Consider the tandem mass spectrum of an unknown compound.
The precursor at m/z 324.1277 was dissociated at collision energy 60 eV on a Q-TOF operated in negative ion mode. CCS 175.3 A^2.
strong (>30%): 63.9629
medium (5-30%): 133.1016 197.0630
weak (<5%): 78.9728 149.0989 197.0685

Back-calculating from [M-H]-, 324.1277 + 1.0073 yields a neutral mass of 325.1350 Da.
Got 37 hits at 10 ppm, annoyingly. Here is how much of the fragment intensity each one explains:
C16H23NO4S +0.6 ppm, 100%
C11H24ClN5O2S +3.2 ppm, 100%
C10H24N5O3PS +3.8 ppm, 100%
C9H20FN7O3S +5.4 ppm, 100%
C12H19N7O2S +8.9 ppm, 100%
Coverage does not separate C16H23NO4S from C12H19N7O2S; the formula is C16H23NO4S (+0.6 ppm, RDBE 6).
With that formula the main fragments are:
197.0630 C10H13O2S-, loss of C6H9NO2
133.1016 C10H13-, loss of C6H9NO4S
63.9629 O2S-, loss of C16H22NO2
Observed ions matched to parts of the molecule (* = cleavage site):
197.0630 *S(=O)(=O)c1c(C)c(C)cc(C)c1C
133.1016 *c1c(C)c(C)cc(C)c1C
Correct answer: Cc1cc(C)c(C)c(S(=O)(=O)N2CCCCC2C(=O)O)c1C with formula C16H23NO4S
